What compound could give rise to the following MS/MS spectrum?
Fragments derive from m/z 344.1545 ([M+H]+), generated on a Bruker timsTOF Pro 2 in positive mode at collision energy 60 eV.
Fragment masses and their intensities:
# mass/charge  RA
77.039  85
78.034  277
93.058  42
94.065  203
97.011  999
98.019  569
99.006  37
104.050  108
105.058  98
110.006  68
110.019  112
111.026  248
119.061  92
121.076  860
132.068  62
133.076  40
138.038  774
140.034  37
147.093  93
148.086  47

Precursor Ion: C17H22N5OS+
Formula: C17H21N5OS
Groups: aniline nitrogen; urea; pyridine; piperazine; thiazole
Smiles: O=C(NCc1nc(C2CC2)cs1)N1CCN(c2ccccn2)CC1
